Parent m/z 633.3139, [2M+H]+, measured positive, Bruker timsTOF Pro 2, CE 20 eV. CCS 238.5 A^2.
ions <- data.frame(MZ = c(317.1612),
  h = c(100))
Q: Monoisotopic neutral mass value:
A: 316.1535
Q: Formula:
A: C16H20N4O3
